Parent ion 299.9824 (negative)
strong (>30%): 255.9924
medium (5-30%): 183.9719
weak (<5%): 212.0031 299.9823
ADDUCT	[M-H]-
CANDIDATE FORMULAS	C6H10Cl2N5O3P (-0.5 ppm), C16H3ClF3N (-3.1 ppm), C12H9Cl2NO4 (-3.9 ppm); 25 CHNOPSFCl formulas within 5 ppm
FORMULA	C12H9Cl2NO4
FRAGMENTS	255.9924 C11H8Cl2NO2-, 212.0031 C10H8Cl2N-, 183.9719 C8H4Cl2N-
SMILES	O=C(O)CCc1c(C(=O)O)[nH]c2cc(Cl)cc(Cl)c12
INSTRUMENT	Orbitrap ID-X
COLLISION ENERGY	NCE 20
